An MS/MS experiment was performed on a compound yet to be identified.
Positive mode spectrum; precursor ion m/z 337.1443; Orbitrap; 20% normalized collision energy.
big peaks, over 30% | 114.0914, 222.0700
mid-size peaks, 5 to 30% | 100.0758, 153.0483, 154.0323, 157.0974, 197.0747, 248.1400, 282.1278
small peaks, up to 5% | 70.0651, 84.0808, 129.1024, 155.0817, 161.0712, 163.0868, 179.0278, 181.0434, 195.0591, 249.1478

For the [M+H]+ case the neutral comes to 337.1443 - 1.0073 = 336.1370 Da.
Candidates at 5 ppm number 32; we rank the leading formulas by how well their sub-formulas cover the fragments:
C14H20N6O2S +0.5 ppm, 100%
C13H22ClFN4O3 +1.7 ppm, 96%
C12H22FN4O4P +2.2 ppm, 92%
C9H23F2N4O5P -1.2 ppm, 81%
C11H18F2N6O4 +3.8 ppm, 81%
Assigning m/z 154.0323 as C7H8NOS+ works for C14H20N6O2S; the same peak has no subformula in C13H22ClFN4O3.
C14H20N6O2S is favoured by the fragmentation data (+0.5 ppm; RDBE 8).
Annotated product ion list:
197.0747 C9H13N2OS+, loss of C5H8N4O
157.0974 C7H13N2O2+, loss of C7H8N4S
154.0323 C7H8NOS+, loss of C7H13N5O
114.0914 C6H12NO+, loss of C8H9N5OS
100.0758 C5H10NO+, loss of C9H11N5OS; methylene-morpholinium
The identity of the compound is Cc1sc(-n2cnnn2)c(C(=O)NCCN2CCOCC2)c1C, formula C14H20N6O2S.
